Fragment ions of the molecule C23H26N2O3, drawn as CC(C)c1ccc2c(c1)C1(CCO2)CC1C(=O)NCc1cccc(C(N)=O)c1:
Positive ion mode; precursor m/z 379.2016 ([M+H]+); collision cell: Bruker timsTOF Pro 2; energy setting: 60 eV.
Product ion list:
79.054 28 C6H7+
91.055 71 C7H7+
106.066 49 C7H8N+
115.055 28 C9H7+
119.049 100 C8H7O+
134.060 83 C8H8NO+
141.071 29 C11H9+
157.065 27 C11H9O+
Ion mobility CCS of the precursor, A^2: 189.8
